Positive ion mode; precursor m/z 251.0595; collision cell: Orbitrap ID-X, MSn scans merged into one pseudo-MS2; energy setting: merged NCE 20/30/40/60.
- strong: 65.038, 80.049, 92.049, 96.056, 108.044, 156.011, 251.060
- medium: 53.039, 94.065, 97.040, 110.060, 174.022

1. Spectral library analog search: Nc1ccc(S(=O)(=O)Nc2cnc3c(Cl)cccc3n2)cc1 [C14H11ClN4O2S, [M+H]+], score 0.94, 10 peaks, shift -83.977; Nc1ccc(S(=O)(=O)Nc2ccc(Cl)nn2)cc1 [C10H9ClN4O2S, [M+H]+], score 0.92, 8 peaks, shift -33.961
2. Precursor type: [M+H]+
3. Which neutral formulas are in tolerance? C10H10N4O2S (-0.9 ppm), C10H16ClO3P (-1.3 ppm), C7H8F2N4O4 (+3.4 ppm); 15 CHNOPSFCl formulas within 5 ppm
4. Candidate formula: C10H10N4O2S
5. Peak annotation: 156.011 C6H6NO2S+; 96.056 C4H6N3+; 94.065 C6H8N+; 92.049 C6H6N+
6. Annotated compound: sulfadiazine
7. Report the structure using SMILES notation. Nc1ccc(S(=O)(=O)Nc2ncccn2)cc1
